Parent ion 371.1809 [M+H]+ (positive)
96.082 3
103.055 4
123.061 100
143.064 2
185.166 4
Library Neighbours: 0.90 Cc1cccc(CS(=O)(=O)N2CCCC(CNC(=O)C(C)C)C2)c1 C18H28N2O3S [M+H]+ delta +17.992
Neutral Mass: 370.1726
Formula: C18H27FN2O3S
Smiles: Cc1ccc(CS(=O)(=O)N2CCCC(CNC(=O)C(C)C)C2)c(F)c1
Name: N-({1-[(2-fluoro-4-methylphenyl)methanesulfonyl]piperidin-3-yl}methyl)-2-methylpropanamide
Instrument: Bruker timsTOF Pro 2
Collision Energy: 40 eV
Ccs: 185.2
